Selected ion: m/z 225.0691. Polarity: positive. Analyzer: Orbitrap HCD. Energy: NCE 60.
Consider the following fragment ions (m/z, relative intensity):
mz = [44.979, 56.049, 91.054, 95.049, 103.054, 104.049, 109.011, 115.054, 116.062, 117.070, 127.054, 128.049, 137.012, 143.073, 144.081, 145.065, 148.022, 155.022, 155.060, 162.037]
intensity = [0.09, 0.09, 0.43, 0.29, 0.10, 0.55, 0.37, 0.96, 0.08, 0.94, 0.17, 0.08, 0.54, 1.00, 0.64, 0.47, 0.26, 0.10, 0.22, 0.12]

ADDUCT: [M+H]+
FORMULA: C10H12N2O2S
FRAGMENTS: 143.073 C10H9N+; 117.070 C9H9+; 115.054 C9H7+
SMILES: O=S1(=O)NC2CCCN2c2ccccc21
